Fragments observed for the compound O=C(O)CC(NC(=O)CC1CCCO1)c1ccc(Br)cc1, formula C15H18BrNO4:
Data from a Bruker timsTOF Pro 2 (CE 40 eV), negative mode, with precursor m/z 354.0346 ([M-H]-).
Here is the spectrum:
peak 78.9193 208 Br-
peak 128.0720 999 C6H10NO2-
peak 180.9649 113 C8H6Br-
peak 241.9824 429 C9H9BrNO2-
